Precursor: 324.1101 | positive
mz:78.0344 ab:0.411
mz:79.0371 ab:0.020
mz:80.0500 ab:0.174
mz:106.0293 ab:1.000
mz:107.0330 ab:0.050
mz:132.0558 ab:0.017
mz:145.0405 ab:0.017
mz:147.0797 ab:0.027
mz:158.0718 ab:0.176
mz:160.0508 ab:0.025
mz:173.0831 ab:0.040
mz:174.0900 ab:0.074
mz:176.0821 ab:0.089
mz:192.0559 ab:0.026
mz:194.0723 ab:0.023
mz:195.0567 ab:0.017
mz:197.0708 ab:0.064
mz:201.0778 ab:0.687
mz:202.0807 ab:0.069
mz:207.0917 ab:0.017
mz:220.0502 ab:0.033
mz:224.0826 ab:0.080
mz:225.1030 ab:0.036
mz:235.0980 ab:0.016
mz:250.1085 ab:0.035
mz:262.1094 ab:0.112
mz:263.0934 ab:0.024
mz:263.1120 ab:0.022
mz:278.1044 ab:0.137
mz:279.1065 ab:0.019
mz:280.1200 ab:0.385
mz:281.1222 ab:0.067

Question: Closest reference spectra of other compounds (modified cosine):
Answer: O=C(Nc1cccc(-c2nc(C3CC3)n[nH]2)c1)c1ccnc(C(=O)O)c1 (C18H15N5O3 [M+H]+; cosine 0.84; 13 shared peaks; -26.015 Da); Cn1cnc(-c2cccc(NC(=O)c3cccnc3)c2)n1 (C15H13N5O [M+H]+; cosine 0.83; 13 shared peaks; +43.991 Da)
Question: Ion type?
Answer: [M+H]+
Question: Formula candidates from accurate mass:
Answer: C8H15ClFN9O2 (+2.2 ppm), C16H13N5O3 (+3.0 ppm), C13H17ClF3N3O (+4.9 ppm), C12H17F3N3O2P (+5.5 ppm), C13H14F5N3O (-8.9 ppm); 53 CHNOPSFCl formulas within 10 ppm
Question: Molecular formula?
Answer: C16H13N5O3
Question: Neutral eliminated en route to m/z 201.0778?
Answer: C6H5NO2
Question: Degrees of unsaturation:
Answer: 13
Question: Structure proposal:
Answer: Cc1nc(-c2cccc(NC(=O)c3ccc(C(=O)O)nc3)c2)n[nH]1
Question: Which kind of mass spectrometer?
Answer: Bruker timsTOF Pro 2
Question: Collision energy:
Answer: 40 eV
Question: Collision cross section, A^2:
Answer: 184.2
